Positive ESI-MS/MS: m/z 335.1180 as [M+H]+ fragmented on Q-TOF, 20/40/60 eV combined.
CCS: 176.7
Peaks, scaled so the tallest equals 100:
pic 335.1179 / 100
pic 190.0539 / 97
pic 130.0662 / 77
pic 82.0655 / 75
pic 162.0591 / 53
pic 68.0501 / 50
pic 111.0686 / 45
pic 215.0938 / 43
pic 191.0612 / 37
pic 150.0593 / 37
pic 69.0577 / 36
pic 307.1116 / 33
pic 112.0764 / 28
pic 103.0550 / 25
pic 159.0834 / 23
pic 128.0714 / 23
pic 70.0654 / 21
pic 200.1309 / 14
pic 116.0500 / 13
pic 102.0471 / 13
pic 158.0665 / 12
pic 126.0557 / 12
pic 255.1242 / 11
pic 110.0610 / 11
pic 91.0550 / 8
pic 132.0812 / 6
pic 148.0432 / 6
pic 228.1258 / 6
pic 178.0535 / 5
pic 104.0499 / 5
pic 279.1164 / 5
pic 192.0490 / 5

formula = C15H18N4O3S
groups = amide; benzene ring; pyrrolidine
name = 1-(3-methanesulfonylpyrrolidin-1-yl)-2-(4-phenyl-1H-1,2,3-triazol-1-yl)ethan-1-one
smiles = CS(=O)(=O)C1CCN(C(=O)Cn2cc(-c3ccccc3)nn2)C1
